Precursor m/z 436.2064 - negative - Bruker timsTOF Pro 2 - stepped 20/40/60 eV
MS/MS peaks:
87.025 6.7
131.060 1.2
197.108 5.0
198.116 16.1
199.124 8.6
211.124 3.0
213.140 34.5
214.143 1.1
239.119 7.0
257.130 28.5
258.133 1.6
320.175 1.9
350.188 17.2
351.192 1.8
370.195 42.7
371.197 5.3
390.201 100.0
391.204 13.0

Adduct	[M+HCOO]-
Formula	C21H27F2N3O2
Smiles	C1CCCCC1c1nc2ccccc2n1CC(=O)N1CCOCC1CC(F)F
Name	2-(2-cyclohexyl-1H-1,3-benzodiazol-1-yl)-1-[3-(2,2-difluoroethyl)morpholin-4-yl]ethan-1-one
